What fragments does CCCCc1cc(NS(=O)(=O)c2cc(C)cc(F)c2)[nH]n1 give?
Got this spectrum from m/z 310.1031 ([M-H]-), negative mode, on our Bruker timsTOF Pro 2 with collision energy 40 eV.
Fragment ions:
over 30%	109.046 [C7H6F-] 173.008 [C7H6FO2S-]
5 to 30%	125.040
up to 5%	89.040 [C7H5-] 138.103 [C7H12N3-]
